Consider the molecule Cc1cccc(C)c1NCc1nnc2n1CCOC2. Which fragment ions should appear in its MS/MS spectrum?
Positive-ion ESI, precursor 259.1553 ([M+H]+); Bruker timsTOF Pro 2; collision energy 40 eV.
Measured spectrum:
# Mass | rel. int.
77.039 | 3
79.055 | 6
82.040 | 45
103.055 | 3
105.070 | 27
110.060 | 8
121.089 | 2
126.066 | 100
134.097 | 99
138.067 | 3
